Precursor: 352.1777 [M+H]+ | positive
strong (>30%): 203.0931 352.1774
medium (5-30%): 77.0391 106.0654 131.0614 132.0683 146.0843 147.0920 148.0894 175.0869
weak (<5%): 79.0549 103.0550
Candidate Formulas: C19H21N5O2 (+2.6 ppm), C18H26ClN3O2 (-2.7 ppm), C12H26N5O5P (+9.3 ppm); 38 CHNOPSFCl formulas within 10 ppm
Formula: C19H21N5O2
Precursor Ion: C19H22N5O2+
Fragments: 203.0931 C10H11N4O+; 106.0654 C7H8N+; 79.0549 C6H7+; 77.0391 C6H5+
Smiles: Cc1nn(C)c(C)c1-c1cc(C(=O)NC2COc3ccccc3C2)[nH]n1
Instrument: Bruker timsTOF Pro 2
Collision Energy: stepped 20/40/60 eV
Ccs: 195.4
